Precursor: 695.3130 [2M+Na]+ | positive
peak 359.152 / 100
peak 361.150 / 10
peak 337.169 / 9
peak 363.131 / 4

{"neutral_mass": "336.1620", "formula": "C16H24N4O2S", "precursor_ion": "C32H48N8NaO4S2+", "instrument": "Bruker timsTOF Pro 2", "collision_energy": "20 eV", "ccs": "258.1"}
